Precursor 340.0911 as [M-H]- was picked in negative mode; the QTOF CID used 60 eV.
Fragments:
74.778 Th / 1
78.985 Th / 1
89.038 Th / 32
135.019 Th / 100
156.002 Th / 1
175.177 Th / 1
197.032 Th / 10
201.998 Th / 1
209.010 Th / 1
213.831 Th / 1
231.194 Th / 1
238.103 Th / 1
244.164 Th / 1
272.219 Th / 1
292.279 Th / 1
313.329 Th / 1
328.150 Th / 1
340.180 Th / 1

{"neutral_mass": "341.0987", "precursor_ion": "C15H13F3N3O3-", "fragments": "89.038 C7H5-", "formula": "C15H14F3N3O3", "rdbe": "9", "groups": "carboxylic acid; amide; benzene ring; pyrazole; trifluoromethyl", "smiles": "Cc1ccc(NC(=O)C(C)n2ccc(C(F)(F)F)n2)cc1C(=O)O"}
